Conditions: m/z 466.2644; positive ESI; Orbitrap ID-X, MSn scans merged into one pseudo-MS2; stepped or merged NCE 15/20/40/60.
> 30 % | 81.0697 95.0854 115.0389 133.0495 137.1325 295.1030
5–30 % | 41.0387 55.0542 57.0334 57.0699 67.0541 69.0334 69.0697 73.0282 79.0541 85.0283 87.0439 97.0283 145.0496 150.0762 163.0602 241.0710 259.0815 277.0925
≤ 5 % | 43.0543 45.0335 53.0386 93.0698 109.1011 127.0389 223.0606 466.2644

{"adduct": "[M+NH4]+", "candidate_formulas": "C21H36O10 (-0.6 ppm), C16H30F2N10OS (+2.9 ppm), C18H36N6O3S2 (+3.4 ppm), C23H30F2N4O3 (+4.4 ppm), C19H35F3O8 (+4.8 ppm); 69 CHNOPSFCl formulas within 5 ppm", "formula": "C21H36O10", "fragments": "295.1030 C11H19O9+, 259.0815 C11H15O7+, 137.1325 C10H17+, 133.0495 C5H9O4+, 115.0389 C5H7O3+, 95.0854 C7H11+, 81.0697 C6H9+, 69.0334 C4H5O+", "class": "Terpene glycosides", "np_class": "Terpenoids > Monoterpenoids", "groups": "alcohol, glycoside, prenyl", "smiles": "CC(C)=CCCC(C)=CCOC1OC(COC2OCC(O)(CO)C2O)C(O)C(O)C1O", "main_family": "Hypoxidaceae"}
